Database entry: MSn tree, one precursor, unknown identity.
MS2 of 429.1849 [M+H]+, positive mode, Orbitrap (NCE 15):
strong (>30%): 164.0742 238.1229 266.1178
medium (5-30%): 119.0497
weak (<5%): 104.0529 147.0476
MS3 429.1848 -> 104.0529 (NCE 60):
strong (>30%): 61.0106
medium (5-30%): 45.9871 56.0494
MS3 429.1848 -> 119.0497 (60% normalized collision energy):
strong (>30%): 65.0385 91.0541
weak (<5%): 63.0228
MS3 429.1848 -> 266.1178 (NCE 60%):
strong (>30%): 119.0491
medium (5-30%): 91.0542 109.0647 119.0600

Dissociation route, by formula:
C23H29N2O4S+ -(C19H19NO4)-> C4H10NS+
C23H29N2O4S+ -(C15H22N2O3S)-> C8H7O+
C23H29N2O4S+ -(C6H13NO2S)-> C17H16NO2+
{"formula": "C23H28N2O4S", "smiles": "COC(=O)C(CCSC)NC(=O)C(Cc1ccccc1)NC(=O)c1ccc(C)cc1"}
